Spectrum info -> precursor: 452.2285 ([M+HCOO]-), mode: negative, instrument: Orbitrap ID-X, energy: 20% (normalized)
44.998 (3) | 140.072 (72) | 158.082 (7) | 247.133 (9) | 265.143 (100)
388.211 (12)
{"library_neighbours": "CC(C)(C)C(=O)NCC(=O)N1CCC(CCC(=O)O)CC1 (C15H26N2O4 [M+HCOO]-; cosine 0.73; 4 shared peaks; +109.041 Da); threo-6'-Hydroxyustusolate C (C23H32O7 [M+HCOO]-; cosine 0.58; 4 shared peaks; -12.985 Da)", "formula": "C22H33NO6", "class": "Organoheterocyclic compounds > Naphthofurans", "np_class": "Terpenoids / Sesquiterpenoids", "smiles": "CC(=O)NC(C(=O)OC1CCC(C)(C)C2CC=C3C(=O)OCC3(O)C12C)C(C)C", "name": "Berkedrimane B", "reported_from": "Penicillium solitum"}
